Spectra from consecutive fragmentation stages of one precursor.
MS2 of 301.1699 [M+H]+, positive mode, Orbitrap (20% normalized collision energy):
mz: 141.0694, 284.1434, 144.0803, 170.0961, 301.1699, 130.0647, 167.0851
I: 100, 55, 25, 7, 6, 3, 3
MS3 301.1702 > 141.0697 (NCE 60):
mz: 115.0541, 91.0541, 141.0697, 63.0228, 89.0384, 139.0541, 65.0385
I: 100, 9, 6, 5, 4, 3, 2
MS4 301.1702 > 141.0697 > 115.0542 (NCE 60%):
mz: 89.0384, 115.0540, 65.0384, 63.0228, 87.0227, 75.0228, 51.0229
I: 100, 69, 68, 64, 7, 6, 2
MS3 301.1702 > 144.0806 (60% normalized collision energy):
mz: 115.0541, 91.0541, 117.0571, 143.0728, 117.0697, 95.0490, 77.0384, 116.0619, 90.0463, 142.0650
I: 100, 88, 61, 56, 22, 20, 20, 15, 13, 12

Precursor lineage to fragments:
C21H21N2+ -(C10H12N2)-> C11H9+ -(C2H2)-> C9H7+
C21H21N2+ -(C11H11N)-> C10H10N+
Formula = C21H20N2
Smiles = c1ccc2c(CNCCc3c[nH]c4ccccc34)cccc2c1
